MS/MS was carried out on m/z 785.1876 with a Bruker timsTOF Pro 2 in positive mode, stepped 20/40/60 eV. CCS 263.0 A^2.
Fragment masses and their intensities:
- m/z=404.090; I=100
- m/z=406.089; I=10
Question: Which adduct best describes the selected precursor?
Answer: [2M+Na]+
Question: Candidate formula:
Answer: C16H19N3O6S
